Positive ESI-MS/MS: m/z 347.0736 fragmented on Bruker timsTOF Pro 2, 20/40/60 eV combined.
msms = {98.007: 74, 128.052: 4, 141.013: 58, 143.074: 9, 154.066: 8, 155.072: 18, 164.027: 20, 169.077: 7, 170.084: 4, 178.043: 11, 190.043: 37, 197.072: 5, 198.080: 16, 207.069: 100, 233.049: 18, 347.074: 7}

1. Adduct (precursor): [M+H]+
2. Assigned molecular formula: C16H15ClN4OS
3. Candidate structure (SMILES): O=C(NCc1cscn1)N1CCn2c(cc3c(Cl)cccc32)C1
